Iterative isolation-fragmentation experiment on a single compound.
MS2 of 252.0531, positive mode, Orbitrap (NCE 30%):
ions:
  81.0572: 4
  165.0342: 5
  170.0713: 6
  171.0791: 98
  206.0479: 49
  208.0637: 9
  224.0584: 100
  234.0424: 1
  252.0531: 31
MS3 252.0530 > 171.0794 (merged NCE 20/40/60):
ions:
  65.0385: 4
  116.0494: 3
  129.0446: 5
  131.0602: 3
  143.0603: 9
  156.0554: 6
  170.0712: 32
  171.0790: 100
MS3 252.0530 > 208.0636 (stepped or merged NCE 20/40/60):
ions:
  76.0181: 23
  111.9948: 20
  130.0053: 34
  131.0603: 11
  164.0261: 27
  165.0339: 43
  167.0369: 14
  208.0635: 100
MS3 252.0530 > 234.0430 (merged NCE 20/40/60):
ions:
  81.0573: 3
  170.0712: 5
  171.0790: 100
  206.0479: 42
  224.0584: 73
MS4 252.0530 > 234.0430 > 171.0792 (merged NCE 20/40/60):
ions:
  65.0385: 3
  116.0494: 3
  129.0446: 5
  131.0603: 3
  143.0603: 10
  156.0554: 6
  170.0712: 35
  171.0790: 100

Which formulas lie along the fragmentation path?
C11H11ClN3O2+ -(CH2ClO2)-> C10H9N3+
C11H11ClN3O2+ -(CO2)-> C10H11ClN3+
C11H11ClN3O2+ -(H2O)-> C11H9ClN3O+ -(CClO)-> C10H9N3+
- Which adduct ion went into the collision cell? [M+H]+
- Which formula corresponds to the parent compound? C11H10ClN3O2
- 2D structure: Cc1cc(C)n(-c2ccc(Cl)c(C(=O)O)n2)n1
